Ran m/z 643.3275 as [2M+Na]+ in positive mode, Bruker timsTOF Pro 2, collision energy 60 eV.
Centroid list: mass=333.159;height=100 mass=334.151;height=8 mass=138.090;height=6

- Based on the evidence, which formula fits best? C16H23FN2O3
- Contained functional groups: alcohol, methoxy, urea, benzene ring, aryl fluoride
- Elucidated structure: COc1cc(CCNC(=O)NC2CCCCC2O)ccc1F
